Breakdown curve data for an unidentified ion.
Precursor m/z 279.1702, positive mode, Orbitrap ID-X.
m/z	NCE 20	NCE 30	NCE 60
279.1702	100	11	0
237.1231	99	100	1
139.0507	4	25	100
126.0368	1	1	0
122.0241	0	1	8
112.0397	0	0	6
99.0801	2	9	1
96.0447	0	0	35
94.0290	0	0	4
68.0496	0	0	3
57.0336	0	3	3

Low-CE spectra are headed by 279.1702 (C15H23N2O3+); high-CE spectra are headed by 139.0507 (C6H7N2O2+).
Adduct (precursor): [M+H]+
Assign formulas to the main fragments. 237.1231 C12H17N2O3+, 139.0507 C6H7N2O2+, 96.0447 C5H6NO+
Provide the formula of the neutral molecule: C15H22N2O3
Proposed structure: CC(C)Oc1cncc(C(=O)NC2(C)CCCOC2)c1
